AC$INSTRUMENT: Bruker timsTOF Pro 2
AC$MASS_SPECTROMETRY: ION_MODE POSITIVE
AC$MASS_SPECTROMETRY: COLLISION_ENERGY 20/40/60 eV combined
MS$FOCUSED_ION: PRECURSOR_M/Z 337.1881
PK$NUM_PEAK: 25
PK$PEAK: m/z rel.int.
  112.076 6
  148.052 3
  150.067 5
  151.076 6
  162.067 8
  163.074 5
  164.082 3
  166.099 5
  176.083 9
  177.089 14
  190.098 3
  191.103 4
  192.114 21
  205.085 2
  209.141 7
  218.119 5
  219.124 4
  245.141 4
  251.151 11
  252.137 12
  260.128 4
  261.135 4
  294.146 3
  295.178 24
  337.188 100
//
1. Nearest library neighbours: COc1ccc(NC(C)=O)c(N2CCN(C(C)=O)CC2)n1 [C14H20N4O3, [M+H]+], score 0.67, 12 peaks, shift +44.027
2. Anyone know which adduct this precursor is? [M+H]+
3. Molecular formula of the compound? C16H24N4O4
4. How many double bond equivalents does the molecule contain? 7
5. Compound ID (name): N-[2-(4-acetylpiperazin-1-yl)-6-methoxypyridin-3-yl]-2-methoxypropanamide
6. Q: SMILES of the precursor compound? COc1ccc(NC(=O)C(C)OC)c(N2CCN(C(C)=O)CC2)n1
